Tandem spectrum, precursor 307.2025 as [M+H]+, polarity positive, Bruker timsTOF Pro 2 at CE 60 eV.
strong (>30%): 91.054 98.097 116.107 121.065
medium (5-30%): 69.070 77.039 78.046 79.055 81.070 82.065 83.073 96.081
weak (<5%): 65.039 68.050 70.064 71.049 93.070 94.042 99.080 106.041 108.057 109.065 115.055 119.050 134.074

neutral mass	306.1943
precursor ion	C17H27N2O3+
fragments	121.065 C8H9O+; 116.107 C6H14NO+; 98.097 C6H12N+; 91.054 C7H7+; 83.073 C5H9N+; 82.065 C5H8N+; 81.070 C6H9+; 79.055 C6H7+
diagnostic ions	91.054 = benzyl/tropylium, 77.039 = phenyl
formula	C17H26N2O3
rdbe	6
groups	alcohol, methoxy, urea, benzene ring, pyrrolidine
smiles	COc1cccc(CC(C)NC(=O)N2CCC(C)C2CO)c1
name	2-(hydroxymethyl)-N-[1-(3-methoxyphenyl)propan-2-yl]-3-methylpyrrolidine-1-carboxamide
